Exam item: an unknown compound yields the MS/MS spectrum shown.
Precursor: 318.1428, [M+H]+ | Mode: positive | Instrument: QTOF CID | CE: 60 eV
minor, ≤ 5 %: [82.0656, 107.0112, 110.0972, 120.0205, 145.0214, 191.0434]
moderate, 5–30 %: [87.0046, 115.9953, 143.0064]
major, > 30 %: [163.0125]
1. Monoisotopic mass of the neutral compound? 317.1351
2. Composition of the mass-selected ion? C14H19F3N3O2+
3. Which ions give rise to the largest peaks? 191.0434 C7H6F3N2O+, 163.0125 C5H2F3N2O+
4. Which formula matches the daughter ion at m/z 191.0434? C7H6F3N2O+
5. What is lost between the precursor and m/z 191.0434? C7H13NO
6. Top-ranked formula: C14H18F3N3O2
7. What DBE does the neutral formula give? 6
8. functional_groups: amide, piperidine, pyrazole, trifluoromethyl
9. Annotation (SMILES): CCn1cc(C(=O)N2CCCC3OCCC32)c(C(F)(F)F)n1
